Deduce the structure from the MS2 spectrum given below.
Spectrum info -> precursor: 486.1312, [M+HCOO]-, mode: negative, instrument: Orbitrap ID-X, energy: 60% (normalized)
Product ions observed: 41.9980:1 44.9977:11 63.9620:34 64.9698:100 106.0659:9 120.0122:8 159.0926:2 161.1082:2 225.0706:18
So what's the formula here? C20H22F3N3O3S
Predicted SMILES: C1CN(c2ccccc2)CCN1S(=O)(=O)CCNC(=O)c1ccccc1C(F)(F)F
